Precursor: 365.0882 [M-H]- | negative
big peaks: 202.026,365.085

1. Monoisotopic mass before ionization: 366.0951
2. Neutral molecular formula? C17H18O9
3. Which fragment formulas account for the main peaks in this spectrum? 202.026 C11H6O4-
4. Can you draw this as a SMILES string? c1ccc2c(OC3OC(CO)C(O)C(O)C3O)cc(C(=O)O)c(O)c2c1
5. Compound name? Rubinaphthin A
6. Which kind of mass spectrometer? Orbitrap ID-X
7. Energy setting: NCE 20%
